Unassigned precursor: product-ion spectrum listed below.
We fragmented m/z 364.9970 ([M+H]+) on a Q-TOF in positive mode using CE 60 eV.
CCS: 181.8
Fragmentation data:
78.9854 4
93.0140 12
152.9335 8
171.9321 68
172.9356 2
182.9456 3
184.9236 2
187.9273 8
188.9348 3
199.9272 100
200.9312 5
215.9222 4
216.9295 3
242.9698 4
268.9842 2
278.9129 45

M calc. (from [M+H]+): 364.9970 - 1.0073 = 363.9897 Da
Elemental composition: C12H14BrFN2O3S, +1.3 ppm, RDBE 6.
Key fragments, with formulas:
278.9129 C8H5BrFO3S+, loss of C4H10N2
199.9272 C7H2BrFO+, loss of C5H13N2O2S
171.9321 C6H2BrF+, loss of C6H13N2O3S
152.9335 C6H2Br+, loss of C6H13FN2O3S
78.9854 CH3O2S+, loss of C11H12BrFN2O
Give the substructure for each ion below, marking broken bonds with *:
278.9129 *C(=O)c1cc(Br)cc(S(C)(=O)=O)c1F
199.9272 *C(=O)c1cc(Br)cc(*)c1F
171.9321 *c1cc(Br)cc(*)c1F
78.9854 *S(C)(=O)=O
The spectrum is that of 1-(5-bromo-2-fluoro-3-methanesulfonylbenzoyl)piperazine, C12H14BrFN2O3S, SMILES N1CCN(C(=O)c2cc(Br)cc(S(C)(=O)=O)c2F)CC1.
